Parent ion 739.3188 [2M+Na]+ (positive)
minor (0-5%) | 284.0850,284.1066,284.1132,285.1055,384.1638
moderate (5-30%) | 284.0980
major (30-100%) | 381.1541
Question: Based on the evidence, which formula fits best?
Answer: C18H22N4O4
Question: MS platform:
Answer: Bruker timsTOF Pro 2
Question: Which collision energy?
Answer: 40 eV
Question: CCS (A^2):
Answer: 283.0
